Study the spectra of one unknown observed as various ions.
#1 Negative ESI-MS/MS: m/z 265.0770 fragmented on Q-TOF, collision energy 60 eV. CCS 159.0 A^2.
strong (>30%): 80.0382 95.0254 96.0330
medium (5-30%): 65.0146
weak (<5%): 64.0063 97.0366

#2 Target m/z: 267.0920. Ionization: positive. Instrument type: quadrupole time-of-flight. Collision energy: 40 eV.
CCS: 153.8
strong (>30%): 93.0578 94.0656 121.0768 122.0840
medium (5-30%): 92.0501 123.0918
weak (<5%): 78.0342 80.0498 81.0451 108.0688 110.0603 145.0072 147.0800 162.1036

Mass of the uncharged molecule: 266.0843 from 265.0770 as [M-H]-; 266.0847 from 267.0920 as [M+H]+.
Question: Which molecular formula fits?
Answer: C11H14N4O2S
Question: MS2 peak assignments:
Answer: from the [M+H]+ precursor, 123.0918 C7H11N2+; 122.0840 C7H10N2+; 121.0768 C7H9N2+; 94.0656 C6H8N+; 93.0578 C6H7N+
Question: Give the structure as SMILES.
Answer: n1cc(S(=O)(=O)N(C)c2cccc(C)n2)[nH]c1C
